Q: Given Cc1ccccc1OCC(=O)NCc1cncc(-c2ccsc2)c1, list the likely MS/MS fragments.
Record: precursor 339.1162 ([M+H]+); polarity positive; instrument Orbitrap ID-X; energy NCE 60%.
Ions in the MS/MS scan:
#1 162.0369[2] C9H8NS+
#2 173.0294[3] C10H7NS+
#3 174.0371[7] C10H8NS+
#4 175.0449[43] C10H9NS+
#5 189.0478[100] C10H9N2S+
#6 202.0320[12] C11H8NOS+
#7 231.0589[4] C12H11N2OS+
